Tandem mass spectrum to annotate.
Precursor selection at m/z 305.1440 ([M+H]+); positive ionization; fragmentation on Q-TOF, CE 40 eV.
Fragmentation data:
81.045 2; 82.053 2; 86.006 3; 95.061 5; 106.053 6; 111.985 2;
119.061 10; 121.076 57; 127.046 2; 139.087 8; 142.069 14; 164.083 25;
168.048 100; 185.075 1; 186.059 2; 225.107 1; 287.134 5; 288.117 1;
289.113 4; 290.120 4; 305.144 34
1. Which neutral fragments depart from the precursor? H2O (water) to 287.134
2. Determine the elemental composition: C15H20N4OS
3. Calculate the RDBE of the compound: 8
4. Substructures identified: amide, imidazole, thiazole
5. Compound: 2-tert-butyl-N-{5H,6H,7H,8H-imidazo[1,2-a]pyridin-6-yl}-1,3-thiazole-4-carboxamide
6. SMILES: C1(NC(=O)c2csc(C(C)(C)C)n2)CCc2nccn2C1
